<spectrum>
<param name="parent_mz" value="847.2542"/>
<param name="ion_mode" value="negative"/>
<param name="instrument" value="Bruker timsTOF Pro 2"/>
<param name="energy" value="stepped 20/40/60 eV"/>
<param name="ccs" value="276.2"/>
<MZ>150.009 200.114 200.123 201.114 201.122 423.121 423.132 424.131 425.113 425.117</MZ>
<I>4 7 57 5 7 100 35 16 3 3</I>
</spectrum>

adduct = [2M-H]-
formula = C22H21ClN4O3
precursor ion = C44H41Cl2N8O6-
rdbe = 14
smiles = O=C(CN1C(=O)COc2ccc(Cl)cc21)N1CCC(c2nc3ccccc3[nH]2)CC1
